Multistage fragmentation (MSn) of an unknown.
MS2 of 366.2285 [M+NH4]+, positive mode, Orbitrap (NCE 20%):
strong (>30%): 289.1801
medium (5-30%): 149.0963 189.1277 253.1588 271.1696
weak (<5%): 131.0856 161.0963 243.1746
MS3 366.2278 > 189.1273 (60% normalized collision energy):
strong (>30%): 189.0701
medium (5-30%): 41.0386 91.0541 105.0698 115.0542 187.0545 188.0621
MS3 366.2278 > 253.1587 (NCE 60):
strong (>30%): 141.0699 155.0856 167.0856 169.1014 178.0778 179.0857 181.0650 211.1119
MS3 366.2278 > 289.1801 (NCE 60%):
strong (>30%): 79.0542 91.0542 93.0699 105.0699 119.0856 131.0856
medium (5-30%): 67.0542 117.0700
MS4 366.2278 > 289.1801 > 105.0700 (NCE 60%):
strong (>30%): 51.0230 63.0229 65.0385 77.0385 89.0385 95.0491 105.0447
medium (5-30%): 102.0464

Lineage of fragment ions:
C20H32NO5+ -(C7H15NO4)-> C13H17O+
C20H32NO5+ -(C2H11NO4)-> C18H21O+
C20H32NO5+ -(C2H7NO2)-> C18H25O3+ -(C10H16O3)-> C8H9+
formula	C20H28O5
smiles	C(CCCC1CCC(=O)O1)C1(OC(C)=O)C=CC(=O)C1CC=CCC
